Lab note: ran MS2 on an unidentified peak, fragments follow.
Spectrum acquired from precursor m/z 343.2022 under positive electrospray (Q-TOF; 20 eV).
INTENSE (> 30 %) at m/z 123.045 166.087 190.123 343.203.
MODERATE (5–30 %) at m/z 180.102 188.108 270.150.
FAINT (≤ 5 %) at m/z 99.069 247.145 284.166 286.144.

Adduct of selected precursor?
[M+H]+
Formula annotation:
C20H26N2O3
How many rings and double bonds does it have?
9
Inferred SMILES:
CCc1ccc(C(=O)N(C)CC2OCCN(C)C2c2ccccc2)o1
